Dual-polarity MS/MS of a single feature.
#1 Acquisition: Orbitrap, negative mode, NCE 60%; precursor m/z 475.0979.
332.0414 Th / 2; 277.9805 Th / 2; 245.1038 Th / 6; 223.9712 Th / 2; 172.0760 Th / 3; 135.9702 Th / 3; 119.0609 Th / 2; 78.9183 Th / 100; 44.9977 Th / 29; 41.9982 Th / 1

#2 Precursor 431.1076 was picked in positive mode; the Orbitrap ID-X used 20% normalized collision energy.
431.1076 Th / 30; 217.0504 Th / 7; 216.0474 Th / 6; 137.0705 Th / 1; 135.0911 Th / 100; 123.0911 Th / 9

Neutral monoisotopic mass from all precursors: 430.0997 from 475.0979 as [M+HCOO]-; 430.1003 from 431.1076 as [M+H]+.
{"formula": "C20H23BrN4O2", "fragments": "from the [M+H]+ precursor, 135.0911 C8H11N2+, 123.0911 C7H11N2+", "smiles": "Brc1ccc(C(=O)N2CCCC2C(=O)NCc2cnc3n2CCCC3)cc1"}
